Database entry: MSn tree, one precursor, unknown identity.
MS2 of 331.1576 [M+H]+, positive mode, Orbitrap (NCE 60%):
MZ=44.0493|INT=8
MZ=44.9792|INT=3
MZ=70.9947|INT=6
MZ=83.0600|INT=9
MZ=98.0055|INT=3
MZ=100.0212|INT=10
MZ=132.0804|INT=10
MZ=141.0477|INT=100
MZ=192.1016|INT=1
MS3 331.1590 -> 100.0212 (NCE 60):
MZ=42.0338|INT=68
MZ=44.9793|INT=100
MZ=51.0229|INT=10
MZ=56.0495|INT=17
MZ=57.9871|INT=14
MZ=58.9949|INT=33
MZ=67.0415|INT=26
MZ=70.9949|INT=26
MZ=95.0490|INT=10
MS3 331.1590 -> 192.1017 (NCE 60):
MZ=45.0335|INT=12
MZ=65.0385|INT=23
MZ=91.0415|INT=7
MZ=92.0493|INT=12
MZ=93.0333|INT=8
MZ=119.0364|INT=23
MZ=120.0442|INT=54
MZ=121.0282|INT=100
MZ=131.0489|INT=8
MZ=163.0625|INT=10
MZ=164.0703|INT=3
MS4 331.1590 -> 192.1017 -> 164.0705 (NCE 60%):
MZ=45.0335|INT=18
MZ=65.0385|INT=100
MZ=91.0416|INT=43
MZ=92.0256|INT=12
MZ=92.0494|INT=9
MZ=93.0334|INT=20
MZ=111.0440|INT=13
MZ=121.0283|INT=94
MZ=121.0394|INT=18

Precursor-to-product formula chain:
C17H23N4OS+ -(C13H17N3O)-> C4H6NS+
What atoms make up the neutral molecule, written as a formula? C17H22N4OS. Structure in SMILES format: CNC(=O)C1Cc2ccccc2CN1Cc1cnc(N(C)C)s1.
